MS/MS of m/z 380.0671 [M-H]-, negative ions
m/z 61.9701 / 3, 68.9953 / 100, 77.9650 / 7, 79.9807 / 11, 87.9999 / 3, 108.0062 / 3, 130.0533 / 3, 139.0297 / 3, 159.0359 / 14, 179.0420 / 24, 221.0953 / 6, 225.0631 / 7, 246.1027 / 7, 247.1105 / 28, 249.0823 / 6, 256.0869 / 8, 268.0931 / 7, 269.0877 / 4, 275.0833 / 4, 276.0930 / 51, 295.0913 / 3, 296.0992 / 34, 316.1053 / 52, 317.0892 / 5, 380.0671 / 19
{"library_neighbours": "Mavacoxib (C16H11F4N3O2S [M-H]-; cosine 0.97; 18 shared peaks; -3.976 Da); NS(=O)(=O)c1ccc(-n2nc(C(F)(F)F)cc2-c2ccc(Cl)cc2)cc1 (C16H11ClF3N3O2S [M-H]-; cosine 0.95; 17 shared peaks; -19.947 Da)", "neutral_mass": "381.0759", "formula": "C17H14F3N3O2S", "class": "Azoles / Pyrazoles", "groups": "sulfonamide; benzene ring; pyrazole; trifluoromethyl", "smiles": "c1cc(C)ccc1-c1cc(C(F)(F)F)nn1-c1ccc(S(N)(=O)=O)cc1", "name": "celecoxib", "instrument": "Orbitrap ID-X", "collision_energy": "45% (normalized)"}
